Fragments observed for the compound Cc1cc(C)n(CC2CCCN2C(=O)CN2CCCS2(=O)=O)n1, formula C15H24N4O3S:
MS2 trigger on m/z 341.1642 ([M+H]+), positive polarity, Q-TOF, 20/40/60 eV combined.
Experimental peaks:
{84.0810; 22 C5H10N+ | 112.0761; 41 C6H10NO+ | 134.0276; 24 C4H8NO2S+ | 152.0950; 16 C8H12N2O+ | 153.1028; 25 C8H13N2O+ | 180.1502; 9 C10H18N3+ | 245.0962; 66 C10H17N2O3S+ | 341.1650; 100 C15H25N4O3S+}
CCS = 170.1
